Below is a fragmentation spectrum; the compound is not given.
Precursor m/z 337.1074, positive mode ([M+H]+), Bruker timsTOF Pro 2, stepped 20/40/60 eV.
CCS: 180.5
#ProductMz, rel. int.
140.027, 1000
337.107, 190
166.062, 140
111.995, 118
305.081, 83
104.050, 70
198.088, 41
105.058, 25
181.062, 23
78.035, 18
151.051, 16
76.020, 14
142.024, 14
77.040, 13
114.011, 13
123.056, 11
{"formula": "C15H17ClN4O3", "smiles": "COCCn1nc(C(=O)NC(C)c2ccc(Cl)cn2)ccc1=O"}
